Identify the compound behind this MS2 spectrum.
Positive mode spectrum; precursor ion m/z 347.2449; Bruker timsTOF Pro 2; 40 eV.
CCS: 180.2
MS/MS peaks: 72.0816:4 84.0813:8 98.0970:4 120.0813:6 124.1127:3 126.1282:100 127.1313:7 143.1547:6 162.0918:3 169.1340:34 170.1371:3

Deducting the [M+H]+ adduct from the precursor gives 347.2449 - 1.0073 = 346.2376 Da.
18 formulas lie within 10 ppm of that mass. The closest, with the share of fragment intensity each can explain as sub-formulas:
C16H31FN4O3 -1.1 ppm, 87%
C19H30N4O2 +2.2 ppm, 92%
C17H35N2O3P -2.6 ppm, 87%
C18H35ClN2O2 -3.1 ppm, 87%
C12H27FN10O +6.6 ppm, 90%
Coverage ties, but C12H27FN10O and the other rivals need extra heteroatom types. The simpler C19H30N4O2 is right (+2.2 ppm; RDBE 7).
Taking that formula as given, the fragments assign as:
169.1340 C9H17N2O+, loss of C10H14N2O
143.1547 C8H19N2+, loss of C11H12N2O2
126.1282 C8H16N+, loss of C11H15N3O2
120.0813 C8H10N+, loss of C11H21N3O2
98.0970 C6H12N+, loss of C13H19N3O2
84.0813 C5H10N+, loss of C14H21N3O2; tetrahydropyridinium (piperidine type)
72.0816 C4H10N+, loss of C15H21N3O2
In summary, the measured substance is CCCN1CCC(NC(=O)NCCc2ccc(NC(C)=O)cc2)CC1, of composition C19H30N4O2.
